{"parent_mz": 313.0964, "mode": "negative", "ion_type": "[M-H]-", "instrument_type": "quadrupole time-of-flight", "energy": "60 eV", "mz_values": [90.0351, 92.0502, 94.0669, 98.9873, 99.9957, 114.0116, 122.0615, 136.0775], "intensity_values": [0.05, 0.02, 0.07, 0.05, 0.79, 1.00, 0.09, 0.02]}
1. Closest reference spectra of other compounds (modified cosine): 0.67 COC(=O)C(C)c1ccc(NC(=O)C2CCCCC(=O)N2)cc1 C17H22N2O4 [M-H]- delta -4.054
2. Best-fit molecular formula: C14H19ClN2O4
3. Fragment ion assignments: 122.0615 C7H8NO-, 114.0116 C5H5ClN-, 99.9957 C4H3ClN-
4. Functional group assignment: carboxylic acid, amide, methoxy, piperidine, aryl chloride
5. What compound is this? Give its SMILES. COCC1(C(=O)O)CCCN(C(=O)c2cc(Cl)cn2C)C1
6. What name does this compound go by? 1-(4-chloro-1-methyl-1H-pyrrole-2-carbonyl)-3-(methoxymethyl)piperidine-3-carboxylic acid
